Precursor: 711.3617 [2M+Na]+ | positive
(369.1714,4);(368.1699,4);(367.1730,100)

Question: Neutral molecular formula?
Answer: C18H24N4O3
Question: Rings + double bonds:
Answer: 9
Question: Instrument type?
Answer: Bruker timsTOF Pro 2
Question: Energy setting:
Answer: 20/40/60 eV combined
